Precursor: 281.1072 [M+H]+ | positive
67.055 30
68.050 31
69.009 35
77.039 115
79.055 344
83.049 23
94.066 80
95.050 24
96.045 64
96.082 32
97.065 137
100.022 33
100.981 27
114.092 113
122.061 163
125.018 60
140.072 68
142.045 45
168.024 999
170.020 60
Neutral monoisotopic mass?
280.0994
Write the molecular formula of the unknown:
C12H16N4O2S
Determine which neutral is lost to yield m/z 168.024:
C6H11NO
Candidate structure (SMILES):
O=C(Nc1nnc(C2CC2)s1)N1CC2CC(O)C1C2
Instrument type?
Bruker timsTOF Pro 2
Collision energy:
40 eV
Collision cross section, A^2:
166.6
